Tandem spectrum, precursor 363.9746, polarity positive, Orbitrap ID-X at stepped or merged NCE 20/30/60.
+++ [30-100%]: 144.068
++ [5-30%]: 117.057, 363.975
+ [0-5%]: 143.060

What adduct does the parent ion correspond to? [M+H]+
Formula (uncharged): C14H10BrN3O2S
Can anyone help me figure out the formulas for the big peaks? 144.068 C9H8N2+
Substructure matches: aniline nitrogen, sulfonamide, benzene ring, pyridine, aryl bromide
Canonical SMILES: c1ccc2cccc(NS(=O)(=O)c3cncc(Br)c3)c2n1
